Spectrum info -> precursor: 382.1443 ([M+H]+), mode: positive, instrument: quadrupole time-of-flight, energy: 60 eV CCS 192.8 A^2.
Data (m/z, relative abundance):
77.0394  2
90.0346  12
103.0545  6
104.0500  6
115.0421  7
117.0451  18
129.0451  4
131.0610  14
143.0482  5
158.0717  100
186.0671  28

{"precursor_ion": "C20H21ClN5O+", "diagnostic_ions": "77.0394 = phenyl", "formula": "C20H20ClN5O", "smiles": "Cn1cnc(-c2ccc(C(=O)N3CCNCC3c3ccccc3Cl)cc2)n1"}
